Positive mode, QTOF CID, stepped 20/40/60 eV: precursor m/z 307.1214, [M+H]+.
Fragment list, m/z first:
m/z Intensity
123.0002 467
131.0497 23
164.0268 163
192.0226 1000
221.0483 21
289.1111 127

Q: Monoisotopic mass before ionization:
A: 306.1135
Q: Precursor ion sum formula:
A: C16H20ClN2O2+
Q: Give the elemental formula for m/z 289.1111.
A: C16H18ClN2O+
Q: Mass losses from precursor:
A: H2O (water) to 289.1111
Q: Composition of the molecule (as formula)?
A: C16H19ClN2O2
Q: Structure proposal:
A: Cn1c(C(=O)NCC2CCCC2O)c(Cl)c2ccccc21
